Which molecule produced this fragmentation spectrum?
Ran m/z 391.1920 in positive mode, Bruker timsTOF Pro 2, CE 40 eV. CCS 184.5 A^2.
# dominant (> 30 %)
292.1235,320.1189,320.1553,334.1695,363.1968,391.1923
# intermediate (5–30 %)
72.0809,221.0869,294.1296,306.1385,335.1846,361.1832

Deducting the [M+H]+ adduct from the precursor gives 391.1920 - 1.0073 = 390.1847 Da.
formula_candidates=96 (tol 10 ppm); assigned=C18H26N6O2S; error=+2.4 ppm; rdbe=9
Product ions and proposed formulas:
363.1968 C17H27N6OS+, loss of carbon monoxide (CO)
361.1832 C17H25N6OS+, loss of formaldehyde (CH2O)
334.1695 C16H24N5OS+, loss of C2H3NO
320.1553 C15H22N5OS+, loss of C3H5NO
320.1189 C14H18N5O2S+, loss of C4H9N
306.1385 C14H20N5OS+, loss of C4H7NO
292.1235 C13H18N5OS+, loss of C5H9NO
221.0869 C10H13N4S+, loss of C8H14N2O2
72.0809 C4H10N+, loss of C14H17N5O2S
The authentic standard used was 4-[4-(3,4-dimethyl-5-oxopiperazin-1-yl)-6H,7H-thieno[3,2-d]pyrimidin-2-yl]-1,6-dimethylpiperazin-2-one, C18H26N6O2S, SMILES C1(=O)CN(c2nc(N3CC(=O)N(C)C(C)C3)nc3c2SCC3)CC(C)N1C.
